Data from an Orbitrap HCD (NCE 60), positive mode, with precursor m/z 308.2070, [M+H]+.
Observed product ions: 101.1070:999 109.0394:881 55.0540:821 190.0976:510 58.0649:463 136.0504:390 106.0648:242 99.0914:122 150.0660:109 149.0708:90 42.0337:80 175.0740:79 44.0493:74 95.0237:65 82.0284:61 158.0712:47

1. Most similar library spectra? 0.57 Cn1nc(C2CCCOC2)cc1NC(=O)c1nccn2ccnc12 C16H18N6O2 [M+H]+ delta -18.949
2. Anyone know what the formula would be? C15H25N5O2
3. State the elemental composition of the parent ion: C15H26N5O2+
4. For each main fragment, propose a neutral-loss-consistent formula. 109.0394 C5H5N2O+, 101.1070 C5H13N2+, 55.0540 C4H7+
5. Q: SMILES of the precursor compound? COc1nccc(C(=O)NCC(C)(C)N2CCN(C)CC2)n1
